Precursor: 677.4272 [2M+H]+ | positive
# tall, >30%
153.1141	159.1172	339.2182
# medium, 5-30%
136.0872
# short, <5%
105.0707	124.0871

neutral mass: 338.2107
formula: C20H26N4O
fragments: 339.2182 C20H27N4O+; 159.1172 C12H15+; 153.1141 C7H13N4+
groups: amide, benzene ring
smiles: C1CCCc2nnc(CNC(=O)C3(c4cccc(C)c4)CCCC3)n21
instrument: Bruker timsTOF Pro 2
collision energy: 60 eV
ccs: 256.4
